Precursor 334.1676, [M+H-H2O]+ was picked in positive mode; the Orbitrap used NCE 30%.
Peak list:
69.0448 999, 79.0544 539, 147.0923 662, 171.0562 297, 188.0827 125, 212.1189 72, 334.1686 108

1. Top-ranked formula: C19H21N5O2
2. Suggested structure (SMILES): O=C(NC1CC(Cn2cccn2)CC1O)c1cccc(-c2ccn[nH]2)c1
